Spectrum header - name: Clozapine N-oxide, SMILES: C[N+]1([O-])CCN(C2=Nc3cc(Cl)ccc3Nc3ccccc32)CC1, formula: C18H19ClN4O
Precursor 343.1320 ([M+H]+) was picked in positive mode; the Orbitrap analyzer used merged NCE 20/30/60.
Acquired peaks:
299.107(27.2) = C16H16ClN4+
256.064(59.7) = C14H11ClN3+
244.064(35.2) = C13H11ClN3+
243.056(60.2)
227.038(37.7) = C13H8ClN2+
192.069(100.0) = C13H8N2+
99.091(31.0) = C5H11N2+
85.076(16.6) = C4H9N2+
